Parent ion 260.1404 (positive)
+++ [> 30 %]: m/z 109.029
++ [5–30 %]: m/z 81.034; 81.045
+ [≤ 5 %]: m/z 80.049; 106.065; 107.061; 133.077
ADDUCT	[M+H]+
NEUTRAL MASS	259.1321
CANDIDATE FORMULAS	C11H18FN3O3 (-0.4 ppm), C7H17N9S (+1.4 ppm), C14H17N3O2 (+4.0 ppm), C9H18ClN7 (+7.3 ppm); 14 CHNOPSFCl formulas within 10 ppm
FORMULA	C14H17N3O2
GROUPS	amide; piperidine; furan; pyrazole
SMILES	Cc1ccoc1C(=O)N1CCCC(c2ccn[nH]2)C1
INSTRUMENT	Bruker timsTOF Pro 2
COLLISION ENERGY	60 eV
CCS	155.7
